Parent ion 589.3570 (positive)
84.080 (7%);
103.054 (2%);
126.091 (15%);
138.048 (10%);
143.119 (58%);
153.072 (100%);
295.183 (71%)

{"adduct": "[2M+H]+", "formula": "C16H23FN2O2", "fragments": "143.119 C7H15N2O+; 126.091 C7H12NO+; 84.080 C5H10N+", "smiles": "COc1ccc(F)cc1C(C)NC1CCN(C(C)=O)CC1", "instrument": "Bruker timsTOF Pro 2", "collision_energy": "stepped 20/40/60 eV", "ccs": "243.1"}
